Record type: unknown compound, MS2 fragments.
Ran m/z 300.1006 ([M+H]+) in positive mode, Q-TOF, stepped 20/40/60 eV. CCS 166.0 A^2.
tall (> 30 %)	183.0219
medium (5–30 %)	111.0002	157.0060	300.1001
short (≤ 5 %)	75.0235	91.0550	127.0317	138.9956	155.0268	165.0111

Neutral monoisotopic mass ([M+H]+): 300.1006 - 1.0073 = 299.0933 Da
At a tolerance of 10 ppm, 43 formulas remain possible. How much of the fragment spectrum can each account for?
C9H15F2N3O6 +1.4 ppm, 77%
C14H18ClNO4 +3.0 ppm, 100%
C13H18NO5P +3.6 ppm, 98%
C7H15ClFN7O3 +8.1 ppm, 77%
C14H18ClNO4 and C13H18NO5P tie on the fragments. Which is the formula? C14H18ClNO4 (+3.0 ppm, RDBE 6).
Product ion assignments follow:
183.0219 C9H8ClO2+, loss of C5H11NO2
157.0060 C7H6ClO2+, loss of C7H13NO2
155.0268 C8H8ClO+, loss of C6H11NO3
111.0002 C6H4Cl+, loss of C8H15NO4
91.0550 C7H7+, loss of C7H12ClNO4; benzyl/tropylium
Putative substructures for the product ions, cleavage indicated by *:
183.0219 *Cc1cc2c(cc1Cl)OCCO2
Compound: OCC1CN(Cc2cc3c(cc2Cl)OCCO3)CC1O; Formula: C14H18ClNO4
